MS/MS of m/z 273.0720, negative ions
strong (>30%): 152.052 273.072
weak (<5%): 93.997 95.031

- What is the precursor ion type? [M-H]-
- From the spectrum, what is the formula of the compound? C11H15FN2O3S
- Fragment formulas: 152.052 C8H7FNO-, 93.997 CH4NO2S-
- How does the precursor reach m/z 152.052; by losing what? C3H7NO2S
- Molecular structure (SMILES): CN(CCNS(C)(=O)=O)C(=O)c1ccc(F)cc1
- Instrument: Orbitrap ID-X
- Which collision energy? 20% (normalized)
